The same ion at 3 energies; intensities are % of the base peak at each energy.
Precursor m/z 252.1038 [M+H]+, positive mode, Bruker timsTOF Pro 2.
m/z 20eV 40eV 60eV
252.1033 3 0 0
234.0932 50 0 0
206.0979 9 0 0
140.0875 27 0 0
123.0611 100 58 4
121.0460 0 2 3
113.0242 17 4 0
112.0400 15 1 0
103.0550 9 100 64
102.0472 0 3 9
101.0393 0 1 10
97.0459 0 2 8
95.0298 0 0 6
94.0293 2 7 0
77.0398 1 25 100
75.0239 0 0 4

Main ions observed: 234.0932 C13H13FNO2+; 140.0875 C8H11FN+; 123.0611 C8H8F+; 113.0242 C5H5O3+. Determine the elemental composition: C13H14FNO3. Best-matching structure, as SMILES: O=C(O)C1CC1C(=O)NCCc1cccc(F)c1.
